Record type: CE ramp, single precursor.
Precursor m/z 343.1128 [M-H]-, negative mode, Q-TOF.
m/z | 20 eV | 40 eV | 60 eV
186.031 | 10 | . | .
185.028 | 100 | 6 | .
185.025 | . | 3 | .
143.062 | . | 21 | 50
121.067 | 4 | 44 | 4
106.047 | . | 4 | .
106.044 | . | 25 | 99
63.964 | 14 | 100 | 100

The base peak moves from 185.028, C8H9O3S-, at the lowest energy to 63.964, O2S-, at the highest.
- Suggest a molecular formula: C18H20N2O3S
- Canonical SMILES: CCN(c1ccc2[nH]ccc2c1)S(=O)(=O)Cc1cccc(OC)c1
